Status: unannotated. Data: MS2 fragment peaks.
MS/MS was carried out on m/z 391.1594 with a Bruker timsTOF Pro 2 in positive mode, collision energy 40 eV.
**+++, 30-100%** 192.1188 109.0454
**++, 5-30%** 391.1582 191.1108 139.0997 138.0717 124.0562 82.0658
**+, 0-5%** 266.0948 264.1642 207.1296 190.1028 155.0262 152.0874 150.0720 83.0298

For [M+H]+ the neutral molecule weighs 391.1594 - 1.0073 = 390.1521.
Mass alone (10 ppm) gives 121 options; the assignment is C21H24ClFN2O2, error +2.8 ppm, RDBE 10.
Annotated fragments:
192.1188 C12H15FN+, loss of C9H10ClNO2
138.0717 C8H9FN+, loss of C13H16ClNO2
124.0562 C7H7FN+, loss of C14H18ClNO2
109.0454 C7H6F+, loss of C14H19ClN2O2; fluorobenzyl
82.0658 C5H8N+, loss of C16H17ClFNO2
Fragment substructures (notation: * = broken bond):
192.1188 *C1CCN(Cc2ccccc2F)CC1
124.0562 *N(*)Cc1ccccc1F
109.0454 *Cc1ccccc1F
82.0658 *C1CCN(*)CC1
Candidate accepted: CC(Oc1ccccc1Cl)C(=O)NC1CCN(Cc2ccccc2F)CC1, C21H24ClFN2O2.
Be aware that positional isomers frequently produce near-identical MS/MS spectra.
